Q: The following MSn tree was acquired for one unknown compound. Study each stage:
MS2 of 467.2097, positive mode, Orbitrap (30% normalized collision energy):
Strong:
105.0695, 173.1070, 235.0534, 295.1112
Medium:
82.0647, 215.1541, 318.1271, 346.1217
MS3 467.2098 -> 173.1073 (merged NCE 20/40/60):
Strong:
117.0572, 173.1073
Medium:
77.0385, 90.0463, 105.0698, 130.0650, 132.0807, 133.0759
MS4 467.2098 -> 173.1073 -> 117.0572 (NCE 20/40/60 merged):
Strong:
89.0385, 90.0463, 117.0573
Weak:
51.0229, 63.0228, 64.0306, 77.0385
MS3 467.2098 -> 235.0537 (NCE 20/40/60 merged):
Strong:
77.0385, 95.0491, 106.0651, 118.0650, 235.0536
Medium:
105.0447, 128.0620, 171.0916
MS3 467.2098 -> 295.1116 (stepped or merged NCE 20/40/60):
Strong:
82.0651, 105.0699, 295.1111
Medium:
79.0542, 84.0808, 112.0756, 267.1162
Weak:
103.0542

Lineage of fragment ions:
C25H31N4O3S+ -(C14H18N2O3S)-> C11H13N2+
C25H31N4O3S+ -(C14H20N2O)-> C11H11N2O2S+
{"adduct": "[M+H]+", "formula": "C25H30N4O3S", "smiles": "c1cccc(CCNC(=O)C2CCN(S(=O)(=O)c3c(C)nn(-c4ccccc4)c3C)CC2)c1"}
